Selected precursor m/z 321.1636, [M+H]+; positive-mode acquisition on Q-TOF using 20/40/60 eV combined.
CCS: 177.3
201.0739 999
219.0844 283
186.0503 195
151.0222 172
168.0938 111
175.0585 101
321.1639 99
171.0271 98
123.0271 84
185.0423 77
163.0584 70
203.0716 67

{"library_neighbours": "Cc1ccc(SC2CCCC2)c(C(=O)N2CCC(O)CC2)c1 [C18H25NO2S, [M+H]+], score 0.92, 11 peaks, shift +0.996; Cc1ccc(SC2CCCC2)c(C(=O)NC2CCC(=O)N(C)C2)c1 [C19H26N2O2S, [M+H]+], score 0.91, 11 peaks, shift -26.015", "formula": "C17H24N2O2S", "rdbe": "7", "name": "N-(2-{[2-(cyclopentylsulfanyl)-5-methylphenyl]formamido}ethyl)acetamide", "smiles": "C1CCCC1Sc1ccc(C)cc1C(=O)NCCNC(C)=O"}
